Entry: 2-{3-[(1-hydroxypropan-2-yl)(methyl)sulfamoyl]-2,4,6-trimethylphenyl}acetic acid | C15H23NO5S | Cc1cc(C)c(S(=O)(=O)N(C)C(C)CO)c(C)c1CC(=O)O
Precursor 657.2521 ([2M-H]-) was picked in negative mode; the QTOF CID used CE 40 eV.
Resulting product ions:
m/z;Rel. Int.
328.1228;0.04
284.1326;0.37
226.0904;0.78
199.0643;0.02
197.0637;1.00
149.0970;0.25
Ion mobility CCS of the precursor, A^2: 242.2
